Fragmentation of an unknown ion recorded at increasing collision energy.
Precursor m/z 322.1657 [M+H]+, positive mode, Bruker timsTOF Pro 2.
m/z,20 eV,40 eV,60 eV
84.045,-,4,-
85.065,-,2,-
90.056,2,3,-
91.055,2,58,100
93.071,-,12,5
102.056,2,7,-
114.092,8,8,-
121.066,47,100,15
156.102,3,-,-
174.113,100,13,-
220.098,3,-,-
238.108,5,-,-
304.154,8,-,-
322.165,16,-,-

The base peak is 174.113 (C8H16NO3+) when the collision energy is low and 91.055 (C7H7+) when it is high.
{"fragments": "174.113 C8H16NO3+; 121.066 C8H9O+; 93.071 C7H9+; 91.055 C7H7+", "formula": "C17H23NO5", "smiles": "COc1ccccc1CC(=O)N(CCC(=O)O)C1CCOCC1"}
